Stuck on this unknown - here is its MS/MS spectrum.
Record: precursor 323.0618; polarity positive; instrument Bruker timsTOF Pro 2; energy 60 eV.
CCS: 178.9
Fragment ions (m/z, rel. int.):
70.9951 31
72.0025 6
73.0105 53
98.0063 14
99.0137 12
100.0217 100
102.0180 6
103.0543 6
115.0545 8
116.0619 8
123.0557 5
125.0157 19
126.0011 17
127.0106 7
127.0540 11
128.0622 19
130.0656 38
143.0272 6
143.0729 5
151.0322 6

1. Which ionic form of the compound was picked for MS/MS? [M+H]+
2. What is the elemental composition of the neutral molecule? C15H15ClN2O2S
3. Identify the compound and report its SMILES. Cc1ncsc1C(=O)NC1CCOC1c1ccc(Cl)cc1
4. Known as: N-[2-(4-chlorophenyl)oxolan-3-yl]-4-methyl-1,3-thiazole-5-carboxamide
